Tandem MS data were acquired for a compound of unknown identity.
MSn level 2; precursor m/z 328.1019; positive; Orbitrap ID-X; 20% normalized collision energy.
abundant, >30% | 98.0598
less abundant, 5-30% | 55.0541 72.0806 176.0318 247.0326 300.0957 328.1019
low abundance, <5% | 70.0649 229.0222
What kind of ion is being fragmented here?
[M+H]+
Give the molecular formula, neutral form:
C13H12F3N5O2
Q: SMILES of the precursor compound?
O=C(c1nnn(-c2ccc(OC(F)(F)F)cc2)n1)N1CCCC1
